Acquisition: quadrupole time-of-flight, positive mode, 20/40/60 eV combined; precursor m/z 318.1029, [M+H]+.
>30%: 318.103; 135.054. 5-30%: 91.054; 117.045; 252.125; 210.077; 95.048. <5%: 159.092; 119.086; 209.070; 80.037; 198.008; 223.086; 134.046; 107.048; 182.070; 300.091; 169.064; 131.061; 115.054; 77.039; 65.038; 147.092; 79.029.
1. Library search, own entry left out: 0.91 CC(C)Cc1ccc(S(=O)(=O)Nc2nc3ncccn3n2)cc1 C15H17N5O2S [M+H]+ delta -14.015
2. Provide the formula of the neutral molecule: C14H15N5O2S
3. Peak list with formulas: 198.008 C5H4N5O2S+, 119.086 C9H11+, 91.054 C7H7+
4. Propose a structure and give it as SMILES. CCCc1ccc(S(=O)(=O)Nc2nc3ncccn3n2)cc1
